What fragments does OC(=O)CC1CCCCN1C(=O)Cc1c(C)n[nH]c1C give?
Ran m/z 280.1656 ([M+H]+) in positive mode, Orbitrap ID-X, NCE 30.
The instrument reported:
        mz          I        Ion
--------------------------------
    84.080         72    C5H10N+
   109.076         59    C6H9N2+
   137.071          4   C7H9N2O+
   144.102        100  C7H14NO2+
   155.081          4
   220.145         10 C12H18N3O+
   280.166          7 C14H22N3O3+
